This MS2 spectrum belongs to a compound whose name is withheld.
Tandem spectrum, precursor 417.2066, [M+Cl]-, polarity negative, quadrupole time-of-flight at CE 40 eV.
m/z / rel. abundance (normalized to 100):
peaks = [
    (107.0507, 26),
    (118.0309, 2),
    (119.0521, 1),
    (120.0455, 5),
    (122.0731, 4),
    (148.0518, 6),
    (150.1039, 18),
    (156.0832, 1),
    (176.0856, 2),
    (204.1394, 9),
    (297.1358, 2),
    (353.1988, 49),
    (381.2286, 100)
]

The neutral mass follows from [M+Cl]- as 417.2066 - 34.9694 = 382.2372 Da.
formula_candidates=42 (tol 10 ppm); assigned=C22H30N4O2; error=+0.8 ppm; rdbe=10
Can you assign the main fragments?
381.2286 C22H29N4O2-, loss of hydrogen chloride (ClH)
353.1988 C20H25N4O2-, loss of C2H5Cl
204.1394 C13H18NO-, loss of C9H12ClN3O
150.1039 C8H12N3-, loss of C14H18ClNO2
107.0507 C7H7O-, loss of C15H23ClN4O
Pieces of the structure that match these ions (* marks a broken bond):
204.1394 *N(Cc1ccc(OC)cc1)C(C)C1CC1
150.1039 *Nc1cc(C2CCC2)nn1C
107.0507 *c1ccc(OC)cc1
Output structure COc1ccc(CN(C(=O)Nc2cc(C3CCC3)nn2C)C(C)C2CC2)cc1, formula C22H30N4O2.
